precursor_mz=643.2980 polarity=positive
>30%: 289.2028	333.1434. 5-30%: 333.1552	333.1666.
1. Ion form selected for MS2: [2M+Na]+
2. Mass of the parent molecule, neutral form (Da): 310.1542
3. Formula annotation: C16H18N6O
4. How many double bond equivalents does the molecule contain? 11
5. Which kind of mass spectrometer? Bruker timsTOF Pro 2
6. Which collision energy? 20 eV
7. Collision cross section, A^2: 260.5
